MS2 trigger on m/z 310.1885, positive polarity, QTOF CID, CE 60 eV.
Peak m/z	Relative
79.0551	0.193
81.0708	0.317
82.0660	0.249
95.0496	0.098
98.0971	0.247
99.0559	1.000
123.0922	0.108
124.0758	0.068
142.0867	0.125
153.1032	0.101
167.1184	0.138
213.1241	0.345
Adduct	[M+H]+
Formula	C14H23N5O3
Smiles	CCc1nncn1CCNC(=O)N1CCC(C)(C(=O)O)CC1
